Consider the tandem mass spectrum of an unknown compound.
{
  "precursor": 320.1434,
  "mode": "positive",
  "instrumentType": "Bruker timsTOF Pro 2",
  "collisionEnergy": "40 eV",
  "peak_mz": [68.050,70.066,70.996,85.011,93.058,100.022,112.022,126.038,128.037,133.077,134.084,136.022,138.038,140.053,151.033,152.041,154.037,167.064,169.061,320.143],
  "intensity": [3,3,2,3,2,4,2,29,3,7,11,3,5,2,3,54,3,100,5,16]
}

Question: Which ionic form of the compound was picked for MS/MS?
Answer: [M+H]+
Question: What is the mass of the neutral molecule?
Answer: 319.1354
Question: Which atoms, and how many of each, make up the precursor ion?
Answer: C16H22N3O2S+
Question: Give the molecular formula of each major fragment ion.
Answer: 167.064 C8H11N2S+; 152.041 C7H8N2S+; 138.038 C7H8NS+
Question: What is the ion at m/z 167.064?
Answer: C8H11N2S+
Question: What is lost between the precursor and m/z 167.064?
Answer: C8H11NO2
Question: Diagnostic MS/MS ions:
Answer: 70.066 = pyrrolinium (proline/pyrrolidine immonium)
Question: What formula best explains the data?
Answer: C16H21N3O2S
Question: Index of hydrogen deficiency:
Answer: 8
Question: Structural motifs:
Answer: imide, thiazole
Question: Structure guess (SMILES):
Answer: CN(c1nc(CN2C(=O)CC3(CCCC3)C2=O)cs1)C1CC1
